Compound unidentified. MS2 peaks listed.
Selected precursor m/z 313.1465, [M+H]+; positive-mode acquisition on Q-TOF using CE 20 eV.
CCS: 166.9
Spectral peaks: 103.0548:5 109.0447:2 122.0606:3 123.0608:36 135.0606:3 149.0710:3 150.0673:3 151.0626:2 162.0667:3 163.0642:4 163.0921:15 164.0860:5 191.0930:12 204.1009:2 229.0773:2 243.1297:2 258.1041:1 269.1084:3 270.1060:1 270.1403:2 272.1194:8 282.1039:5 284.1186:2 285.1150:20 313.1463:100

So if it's [M+H]+, the molecule itself is 313.1465 - 1.0073 = 312.1392 Da.
Formula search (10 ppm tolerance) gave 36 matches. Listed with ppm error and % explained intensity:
C14H18F2N4O2 -1.8 ppm, 77%
C17H17FN4O +1.9 ppm, 88%
C17H25FS2 +3.4 ppm, 65%
C14H21FN4OS -8.9 ppm, 61%
Selected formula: C17H17FN4O (error +1.9 ppm, RDBE 11).
Assign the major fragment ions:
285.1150 C15H14FN4O+, loss of ethylene (C2H4)
191.0930 C9H11N4O+, loss of C8H7F
164.0860 C10H11FN+, loss of C7H7N3O
163.0921 C11H12F+, loss of C6H6N4O
123.0608 C8H8F+, loss of C9H10N4O
Candidate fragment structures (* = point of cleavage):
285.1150 *C(*)N(CCc1cccc(F)c1)c1ncnc2onc(C)c12
191.0930 *N(c1ncnc2onc(C)c12)C1CC1
123.0608 *CCc1cccc(F)c1
Identified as C1CC1N(CCc1cccc(F)c1)c1ncnc2onc(C)c12 (molecular formula C17H17FN4O).
